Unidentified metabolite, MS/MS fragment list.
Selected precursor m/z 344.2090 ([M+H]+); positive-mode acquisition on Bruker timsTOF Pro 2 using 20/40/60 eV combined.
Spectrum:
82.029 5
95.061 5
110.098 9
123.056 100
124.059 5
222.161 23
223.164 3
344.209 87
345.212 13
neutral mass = 343.2008
fragments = 222.161 C12H20N3O+, 123.056 C6H7N2O+, 110.098 C7H12N+, 95.061 C5H7N2+, 82.029 C4H4NO+
formula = C18H25N5O2
smiles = Cc1nc(C(=O)N2CC3CCCC3(c3nc(C(C)C)no3)C2)c(C)[nH]1
